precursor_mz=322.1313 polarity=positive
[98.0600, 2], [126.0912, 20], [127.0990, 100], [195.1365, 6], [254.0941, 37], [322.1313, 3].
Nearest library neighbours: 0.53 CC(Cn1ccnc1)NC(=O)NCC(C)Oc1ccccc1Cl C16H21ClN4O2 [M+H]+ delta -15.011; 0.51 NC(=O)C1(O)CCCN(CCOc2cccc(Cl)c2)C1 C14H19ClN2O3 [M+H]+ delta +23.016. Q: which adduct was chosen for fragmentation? [M+H]+. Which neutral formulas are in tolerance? C16H20ClN3O2 (-1.2 ppm), C7H22ClFN7O2P (-1.5 ppm), C12H18F3N5S (+1.6 ppm), C13H23NO6S (-1.8 ppm); 21 CHNOPSFCl formulas within 5 ppm. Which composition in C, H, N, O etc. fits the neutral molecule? C16H20ClN3O2. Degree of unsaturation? 8. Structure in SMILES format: CC(C)(Oc1ccc(Cl)cc1)C(=O)NCCCn1ccnc1. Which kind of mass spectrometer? Orbitrap ID-X. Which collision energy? NCE 30%.
